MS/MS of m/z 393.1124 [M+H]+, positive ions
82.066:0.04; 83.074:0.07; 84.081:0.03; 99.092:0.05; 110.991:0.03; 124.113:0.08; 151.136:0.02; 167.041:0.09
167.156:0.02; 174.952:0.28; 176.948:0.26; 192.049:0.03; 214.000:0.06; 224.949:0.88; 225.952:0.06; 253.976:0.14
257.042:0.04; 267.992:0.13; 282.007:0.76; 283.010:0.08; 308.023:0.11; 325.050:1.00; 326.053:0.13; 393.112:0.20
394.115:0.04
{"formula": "C16H22F2N2O3S2", "fragments": "325.050 C11H15F2N2O3S2+, 282.007 C9H10F2NO3S2+, 224.949 C6H3F2O3S2+", "smiles": "O=C(c1sccc1S(=O)(=O)C(F)F)N1CCCN(C2CCCC2)CC1", "instrument": "Bruker timsTOF Pro 2", "collision_energy": "40 eV", "ccs": "178.4"}
